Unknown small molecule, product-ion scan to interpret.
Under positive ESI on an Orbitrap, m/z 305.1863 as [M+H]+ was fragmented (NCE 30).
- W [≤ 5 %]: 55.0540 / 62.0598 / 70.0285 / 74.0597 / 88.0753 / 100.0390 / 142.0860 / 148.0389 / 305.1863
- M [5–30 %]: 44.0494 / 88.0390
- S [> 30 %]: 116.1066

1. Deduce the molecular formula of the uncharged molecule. C17H24N2O3
2. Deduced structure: CC1CCOCCN1C(=O)Nc1cccc2c1OC(C)(C)C2
